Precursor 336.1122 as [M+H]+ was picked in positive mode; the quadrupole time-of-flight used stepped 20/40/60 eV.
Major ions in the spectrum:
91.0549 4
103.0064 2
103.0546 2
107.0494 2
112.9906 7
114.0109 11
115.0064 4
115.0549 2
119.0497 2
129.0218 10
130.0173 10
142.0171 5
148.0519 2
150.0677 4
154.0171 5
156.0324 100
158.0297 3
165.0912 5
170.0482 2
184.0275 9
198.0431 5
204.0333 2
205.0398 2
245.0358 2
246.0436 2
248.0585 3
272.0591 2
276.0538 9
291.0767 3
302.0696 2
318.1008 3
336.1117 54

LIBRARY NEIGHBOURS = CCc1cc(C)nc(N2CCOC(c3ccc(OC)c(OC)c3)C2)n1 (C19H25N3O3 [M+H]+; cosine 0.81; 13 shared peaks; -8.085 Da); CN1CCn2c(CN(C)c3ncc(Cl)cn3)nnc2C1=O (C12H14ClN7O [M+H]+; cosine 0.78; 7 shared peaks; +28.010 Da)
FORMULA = C16H18ClN3O3
FRAGMENTS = 276.0538 C13H11ClN3O2+, 198.0431 C8H9ClN3O+, 184.0275 C7H7ClN3O+, 165.0912 C10H13O2+, 156.0324 C6H7ClN3+, 142.0171 C5H5ClN3+, 130.0173 C4H5ClN3+, 112.9906 C4H2ClN2+
GROUPS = methoxy; benzene ring; morpholine; pyrimidine; aryl chloride
SMILES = COc1ccc(C2CN(c3ncc(Cl)cn3)CCO2)cc1OC
